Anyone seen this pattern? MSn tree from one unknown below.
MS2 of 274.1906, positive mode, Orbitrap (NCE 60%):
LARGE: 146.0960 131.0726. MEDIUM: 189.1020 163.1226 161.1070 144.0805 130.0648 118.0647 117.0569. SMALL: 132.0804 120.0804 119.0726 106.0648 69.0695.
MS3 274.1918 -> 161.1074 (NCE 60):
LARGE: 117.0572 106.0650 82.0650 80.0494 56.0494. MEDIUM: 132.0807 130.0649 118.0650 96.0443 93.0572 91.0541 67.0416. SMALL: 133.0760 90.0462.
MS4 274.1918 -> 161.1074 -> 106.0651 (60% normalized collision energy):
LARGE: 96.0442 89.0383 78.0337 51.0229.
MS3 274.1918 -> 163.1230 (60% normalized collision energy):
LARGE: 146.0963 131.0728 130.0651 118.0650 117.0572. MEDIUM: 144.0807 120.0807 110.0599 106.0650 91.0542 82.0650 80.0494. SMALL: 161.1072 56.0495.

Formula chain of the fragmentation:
C16H24N3O+ -(C6H11NO)-> C10H13N2+ -(C3H5N)-> C7H8N+
C16H24N3O+ -(C6H9NO)-> C10H15N2+
1. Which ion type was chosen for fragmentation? [M+H]+
2. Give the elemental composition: C16H23N3O
3. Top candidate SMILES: O=C(NC1CCCC1)N1CCC(c2ccccn2)CC1
